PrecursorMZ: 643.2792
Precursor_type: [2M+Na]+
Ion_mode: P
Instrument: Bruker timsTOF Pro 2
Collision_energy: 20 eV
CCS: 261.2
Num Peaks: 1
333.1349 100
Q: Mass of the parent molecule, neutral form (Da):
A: 310.1448
Q: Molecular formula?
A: C16H23ClN2O2
Q: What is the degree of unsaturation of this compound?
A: 6
